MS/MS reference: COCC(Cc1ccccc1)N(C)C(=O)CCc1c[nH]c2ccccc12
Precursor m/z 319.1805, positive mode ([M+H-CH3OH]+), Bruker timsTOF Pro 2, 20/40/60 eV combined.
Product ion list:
m/e;Relative intensity
77.039;0.04
91.053;0.05
103.054;0.04
115.055;0.03
117.070;0.14
130.065;1.00
190.123;0.39
319.182;0.30
Ion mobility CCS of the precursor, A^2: 171.5
